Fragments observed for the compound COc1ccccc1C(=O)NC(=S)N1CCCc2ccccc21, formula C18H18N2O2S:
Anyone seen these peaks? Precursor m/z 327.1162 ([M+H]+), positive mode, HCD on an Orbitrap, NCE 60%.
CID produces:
>30% at m/z 135.0438	148.0214.
5-30% at m/z 95.0488	106.0648	134.0962	143.0728	176.0529.
<5% at m/z 79.0539	105.0444	142.0650	160.0756.
